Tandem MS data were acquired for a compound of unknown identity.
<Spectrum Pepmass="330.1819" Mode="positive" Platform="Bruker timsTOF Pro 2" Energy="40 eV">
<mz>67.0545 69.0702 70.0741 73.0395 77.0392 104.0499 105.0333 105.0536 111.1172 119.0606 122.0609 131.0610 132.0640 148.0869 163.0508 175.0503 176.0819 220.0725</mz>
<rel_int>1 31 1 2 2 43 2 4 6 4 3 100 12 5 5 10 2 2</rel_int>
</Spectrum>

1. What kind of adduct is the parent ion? [M+H]+
2. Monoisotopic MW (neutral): 329.1739
3. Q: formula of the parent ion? C18H24N3O3+
4. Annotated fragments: 131.0610 C8H7N2+, 104.0499 C7H6N+, 69.0702 C5H9+
5. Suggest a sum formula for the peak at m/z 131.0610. C8H7N2+
6. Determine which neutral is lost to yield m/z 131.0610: C10H17NO3
7. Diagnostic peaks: 77.0392 = phenyl
8. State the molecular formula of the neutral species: C18H23N3O3
9. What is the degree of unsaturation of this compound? 9
10. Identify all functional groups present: amide; benzene ring
11. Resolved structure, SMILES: C(=O)(COc1nnc(-c2ccccc2)o1)NC1CCCC(C)C1C
